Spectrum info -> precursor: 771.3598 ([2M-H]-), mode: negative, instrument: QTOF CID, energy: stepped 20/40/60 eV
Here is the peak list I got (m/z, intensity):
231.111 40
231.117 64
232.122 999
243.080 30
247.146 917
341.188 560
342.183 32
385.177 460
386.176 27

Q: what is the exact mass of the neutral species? 386.1842
What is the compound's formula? C21H26N2O5
The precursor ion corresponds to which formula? C42H51N4O10-
What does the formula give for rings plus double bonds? 10
Compound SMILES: COc1ccc(NC(=O)C2(C(=O)O)CC=CC2)cc1NC(=O)C1CCCCC1
Identify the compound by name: 1-[(3-cyclohexaneamido-4-methoxyphenyl)carbamoyl]cyclopent-3-ene-1-carboxylic acid
